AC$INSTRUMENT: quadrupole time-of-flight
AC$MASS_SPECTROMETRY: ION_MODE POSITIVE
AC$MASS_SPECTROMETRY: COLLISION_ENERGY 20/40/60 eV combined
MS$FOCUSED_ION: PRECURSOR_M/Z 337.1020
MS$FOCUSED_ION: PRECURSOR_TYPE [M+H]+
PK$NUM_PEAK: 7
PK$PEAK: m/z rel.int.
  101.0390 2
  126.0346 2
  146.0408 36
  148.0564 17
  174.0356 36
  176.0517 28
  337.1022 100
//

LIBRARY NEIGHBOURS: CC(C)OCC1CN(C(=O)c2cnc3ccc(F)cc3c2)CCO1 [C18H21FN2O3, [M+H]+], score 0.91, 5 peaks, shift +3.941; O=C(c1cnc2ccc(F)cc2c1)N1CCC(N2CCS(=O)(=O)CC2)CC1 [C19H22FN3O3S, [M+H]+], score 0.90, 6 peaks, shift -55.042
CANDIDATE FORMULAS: C16H17FN2O3S (+1.0 ppm), C10H16N4O9 (+8.9 ppm), C9H18ClN8O2P (-9.4 ppm); 93 CHNOPSFCl formulas within 10 ppm
FORMULA: C16H17FN2O3S
FRAGMENTS: 176.0517 C10H7FNO+; 174.0356 C10H5FNO+; 146.0408 C9H5FN+
NAME: 4-(6-fluoroquinoline-3-carbonyl)-6-methyl-1lambda6,4-thiazepane-1,1-dione
SMILES: CC1CN(C(=O)c2cnc3ccc(F)cc3c2)CCS(=O)(=O)C1
